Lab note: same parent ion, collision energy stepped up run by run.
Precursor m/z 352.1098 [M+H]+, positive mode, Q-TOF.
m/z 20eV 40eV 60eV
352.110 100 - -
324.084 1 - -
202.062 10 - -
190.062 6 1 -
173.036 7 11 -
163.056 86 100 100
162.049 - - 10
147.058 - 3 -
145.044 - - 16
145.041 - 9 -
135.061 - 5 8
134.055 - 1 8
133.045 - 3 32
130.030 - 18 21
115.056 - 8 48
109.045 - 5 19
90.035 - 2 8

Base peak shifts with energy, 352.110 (C19H15FN3O3+) first, then 163.056 (C10H8FO+) at the top of the ramp.
1. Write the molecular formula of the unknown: C19H14FN3O3
2. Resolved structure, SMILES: Cc1c(CNC(=O)c2n[nH]c(=O)c3ccccc23)oc2ccc(F)cc12
